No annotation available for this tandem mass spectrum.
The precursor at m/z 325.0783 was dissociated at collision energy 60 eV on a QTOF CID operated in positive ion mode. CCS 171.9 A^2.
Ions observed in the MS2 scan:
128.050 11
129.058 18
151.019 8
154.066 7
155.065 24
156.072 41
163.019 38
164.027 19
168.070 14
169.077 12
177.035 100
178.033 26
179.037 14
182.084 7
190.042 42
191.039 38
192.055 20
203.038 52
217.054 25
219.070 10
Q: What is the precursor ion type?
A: [M+H]+
Q: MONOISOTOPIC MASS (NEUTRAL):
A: 324.0699
Q: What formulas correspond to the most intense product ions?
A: 217.054 C12H10ClN2+, 203.038 C11H8ClN2+, 190.042 C11H9ClN+, 179.037 C9H8ClN2+, 169.077 C11H9N2+, 164.027 C9H7ClN+, 129.058 C9H7N+, 128.050 C9H6N+
Q: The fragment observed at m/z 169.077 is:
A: C11H9N2+
Q: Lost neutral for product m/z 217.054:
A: C3H8O2S
Q: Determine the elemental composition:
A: C15H17ClN2O2S
Q: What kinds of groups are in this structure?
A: aniline nitrogen, benzene ring, pyridine, aryl chloride
Q: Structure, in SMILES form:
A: CC1CN(c2ccnc3ccc(Cl)cc23)CC(C)S1(=O)=O
